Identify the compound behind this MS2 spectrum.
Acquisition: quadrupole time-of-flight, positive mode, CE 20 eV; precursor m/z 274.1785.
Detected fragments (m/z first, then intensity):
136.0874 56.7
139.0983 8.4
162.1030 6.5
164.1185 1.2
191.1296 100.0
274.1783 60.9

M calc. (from [M+H]+): 274.1785 - 1.0073 = 273.1712 Da
Tolerance 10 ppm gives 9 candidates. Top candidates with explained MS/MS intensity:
C10H20FN7O -0.4 ppm, 38%
C13H19N7 +3.8 ppm, 100%
C10H23N7S -8.6 ppm, 38%
Assigned: C13H19N7; ppm error +3.8; rings + double bonds 8.
Identify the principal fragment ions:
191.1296 C10H15N4+, loss of C3H5N3
162.1030 C9H12N3+, loss of C4H8N4
139.0983 C6H11N4+, loss of C7H9N3
136.0874 C7H10N3+, loss of C6H10N4
So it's Cc1cnc(N2CCN(Cc3n[nH]c(C)n3)CC2)nc1, which fits C13H19N7.
